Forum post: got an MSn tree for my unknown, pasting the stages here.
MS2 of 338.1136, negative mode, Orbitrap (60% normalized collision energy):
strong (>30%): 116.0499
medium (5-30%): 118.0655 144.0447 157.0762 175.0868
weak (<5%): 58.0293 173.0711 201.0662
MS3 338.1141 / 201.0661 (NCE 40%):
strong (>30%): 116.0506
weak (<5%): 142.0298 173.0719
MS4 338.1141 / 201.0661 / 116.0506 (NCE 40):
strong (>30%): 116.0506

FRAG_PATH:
C18H16N3O4-, minus C7H7NO2 gives C11H9N2O2-, minus C3H3NO2 gives C8H6N-
adduct	[M-H]-
formula	C18H17N3O4
smiles	CNC(=O)C1Cc2ccccc2N1C(=O)Nc1ccc2c(c1)OCO2
